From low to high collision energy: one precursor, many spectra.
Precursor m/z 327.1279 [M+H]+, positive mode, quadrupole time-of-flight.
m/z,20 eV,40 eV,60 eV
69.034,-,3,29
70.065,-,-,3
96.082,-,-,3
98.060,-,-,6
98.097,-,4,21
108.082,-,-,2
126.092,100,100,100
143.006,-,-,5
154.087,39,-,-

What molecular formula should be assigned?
C16H20ClFN2O2
Deduced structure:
CCC(C(=O)N(C)Cc1ccc(Cl)c(F)c1)N1CCCC1=O
Name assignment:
N-[(4-chloro-3-fluorophenyl)methyl]-N-methyl-2-(2-oxopyrrolidin-1-yl)butanamide
